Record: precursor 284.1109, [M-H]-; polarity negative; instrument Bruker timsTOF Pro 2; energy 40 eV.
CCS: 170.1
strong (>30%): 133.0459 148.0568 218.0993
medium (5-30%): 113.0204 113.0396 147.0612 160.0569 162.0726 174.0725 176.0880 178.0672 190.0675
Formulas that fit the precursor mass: C14H17F2NO3 (+1.8 ppm), C11H22Cl2FN3 (+2.4 ppm), C9H21ClFN5S (-3.0 ppm), C8H19N3O8 (+3.4 ppm); 25 CHNOPSFCl formulas within 10 ppm. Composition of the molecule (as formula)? C14H17F2NO3. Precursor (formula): C14H16F2NO3-. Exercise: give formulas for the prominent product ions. 190.0675 C11H9FNO-, 162.0726 C10H9FN-, 148.0568 C9H7FN-, 133.0459 C9H6F-, 113.0396 C9H5-. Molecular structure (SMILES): CC(O)(CN1CCC(c2c(F)cccc2F)C1)C(=O)O.
